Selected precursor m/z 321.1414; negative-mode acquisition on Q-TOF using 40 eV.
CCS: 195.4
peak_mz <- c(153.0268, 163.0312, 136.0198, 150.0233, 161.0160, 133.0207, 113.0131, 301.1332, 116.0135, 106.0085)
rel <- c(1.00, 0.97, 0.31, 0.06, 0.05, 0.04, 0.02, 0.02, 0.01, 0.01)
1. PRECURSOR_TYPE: [M-H]-
2. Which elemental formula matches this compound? C17H20F2N2O2
3. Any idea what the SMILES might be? N#Cc1cc(F)c(NCC2CCC3(CCOCC3)C2O)c(F)c1
